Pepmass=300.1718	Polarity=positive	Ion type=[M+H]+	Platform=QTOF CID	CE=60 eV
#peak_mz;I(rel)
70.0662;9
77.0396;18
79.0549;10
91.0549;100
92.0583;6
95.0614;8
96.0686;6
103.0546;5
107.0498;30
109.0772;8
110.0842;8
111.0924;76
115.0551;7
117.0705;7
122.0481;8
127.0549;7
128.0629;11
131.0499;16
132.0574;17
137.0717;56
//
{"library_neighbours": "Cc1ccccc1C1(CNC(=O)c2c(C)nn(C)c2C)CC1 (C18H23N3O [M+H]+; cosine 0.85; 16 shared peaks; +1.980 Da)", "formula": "C17H21N3O2", "precursor_ion": "C17H22N3O2+", "groups": "amide; benzene ring; pyrazole", "smiles": "C1CC(NC(=O)c2c(C)nn(C)c2C)COc2ccccc21"}
